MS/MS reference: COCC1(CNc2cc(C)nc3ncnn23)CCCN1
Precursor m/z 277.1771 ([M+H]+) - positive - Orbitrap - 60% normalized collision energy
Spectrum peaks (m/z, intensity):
96.081; 100 C6H10N+
44.049; 16 C2H6N+
150.077; 13 C6H8N5+
81.057; 7 C5H7N+
109.051; 7
98.096; 5 C6H12N+
79.054; 5 C6H7+
45.033; 5 C2H5O+
82.065; 3 C5H8N+
80.049; 2 C5H6N+
68.049; 2 C4H6N+
108.055; 2
